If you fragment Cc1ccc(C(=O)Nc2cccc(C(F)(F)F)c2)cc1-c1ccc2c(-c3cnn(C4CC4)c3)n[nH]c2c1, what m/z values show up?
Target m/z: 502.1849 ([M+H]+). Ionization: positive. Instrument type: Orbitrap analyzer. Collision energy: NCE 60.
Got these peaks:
462.172:116 341.139:47 314.153:43 313.146:113 301.109:999 285.114:51 273.114:627 272.107:60 258.093:52 246.103:47 209.084:50 205.076:39 195.069:39 181.089:39 180.081:370 179.073:45 168.026:665 160.037:71 153.070:76
